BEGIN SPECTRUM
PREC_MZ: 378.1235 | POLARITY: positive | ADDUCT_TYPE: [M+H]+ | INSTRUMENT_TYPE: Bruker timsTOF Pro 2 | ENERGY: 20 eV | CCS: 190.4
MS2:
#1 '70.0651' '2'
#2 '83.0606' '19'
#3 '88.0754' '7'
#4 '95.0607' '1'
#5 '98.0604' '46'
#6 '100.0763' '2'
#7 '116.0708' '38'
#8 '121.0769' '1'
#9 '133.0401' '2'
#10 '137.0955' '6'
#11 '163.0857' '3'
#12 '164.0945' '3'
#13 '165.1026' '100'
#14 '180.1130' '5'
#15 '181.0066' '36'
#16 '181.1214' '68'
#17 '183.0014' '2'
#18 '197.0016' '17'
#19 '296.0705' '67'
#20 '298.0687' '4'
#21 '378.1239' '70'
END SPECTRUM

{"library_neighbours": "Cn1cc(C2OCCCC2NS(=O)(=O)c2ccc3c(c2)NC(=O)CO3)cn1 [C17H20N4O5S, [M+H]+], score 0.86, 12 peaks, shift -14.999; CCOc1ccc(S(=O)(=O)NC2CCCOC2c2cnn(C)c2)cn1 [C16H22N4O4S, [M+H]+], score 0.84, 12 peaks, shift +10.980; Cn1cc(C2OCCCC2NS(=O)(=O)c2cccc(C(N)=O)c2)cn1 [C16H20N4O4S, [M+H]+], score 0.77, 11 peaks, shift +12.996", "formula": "C16H19N5O4S", "smiles": "Cn1cc(C2OCCCC2NS(=O)(=O)c2ccc3[nH]c(=O)[nH]c3c2)cn1"}
